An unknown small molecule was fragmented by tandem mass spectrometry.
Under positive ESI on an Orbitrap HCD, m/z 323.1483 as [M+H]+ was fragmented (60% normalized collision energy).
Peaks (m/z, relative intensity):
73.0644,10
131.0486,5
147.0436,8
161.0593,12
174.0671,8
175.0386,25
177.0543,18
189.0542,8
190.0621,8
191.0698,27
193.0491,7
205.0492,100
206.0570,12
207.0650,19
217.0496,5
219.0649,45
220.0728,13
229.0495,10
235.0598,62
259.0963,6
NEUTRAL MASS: 322.1416
PRECURSOR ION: C17H23O6+
FRAGMENTS: 235.0598 C12H11O5+; 219.0649 C12H11O4+; 205.0492 C11H9O4+; 191.0698 C11H11O3+; 175.0386 C10H7O3+
FORMULA: C17H22O6
RDBE: 7
CLASS: Phenylpropanoids and polyketides / Coumarins and derivatives
NP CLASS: Shikimates and Phenylpropanoids / Coumarins / Simple coumarins
GROUPS: alcohol; methoxy; benzene ring
NAME: 6-[(2S)-2-hydroxy-3-methoxy-3-methylbutyl]-5,7-dimethoxychromen-2-one
SMILES: COc1cc2oc(=O)ccc2c(OC)c1CC(O)C(C)(C)OC
REPORTED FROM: Toddalia asiatica
